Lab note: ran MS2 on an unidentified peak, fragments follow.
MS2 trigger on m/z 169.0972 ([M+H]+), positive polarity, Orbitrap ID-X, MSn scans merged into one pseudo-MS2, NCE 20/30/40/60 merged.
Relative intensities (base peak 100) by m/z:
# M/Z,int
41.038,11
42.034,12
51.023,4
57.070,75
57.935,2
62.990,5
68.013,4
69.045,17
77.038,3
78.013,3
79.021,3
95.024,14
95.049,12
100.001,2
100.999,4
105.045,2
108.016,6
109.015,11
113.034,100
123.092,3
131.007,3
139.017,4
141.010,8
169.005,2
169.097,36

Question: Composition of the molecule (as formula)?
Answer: C8H12N2O2
Question: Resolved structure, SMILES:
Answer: CC(C)Cn1cc(C(=O)O)cn1
